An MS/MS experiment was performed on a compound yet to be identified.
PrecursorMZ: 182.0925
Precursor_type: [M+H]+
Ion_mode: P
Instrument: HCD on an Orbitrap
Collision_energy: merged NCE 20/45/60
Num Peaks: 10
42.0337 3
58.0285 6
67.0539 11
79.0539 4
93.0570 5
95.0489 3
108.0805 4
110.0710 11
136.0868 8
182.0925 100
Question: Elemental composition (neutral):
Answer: C8H11N3O2
Question: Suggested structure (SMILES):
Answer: Cn1nnc2c1CC(C(=O)O)CC2
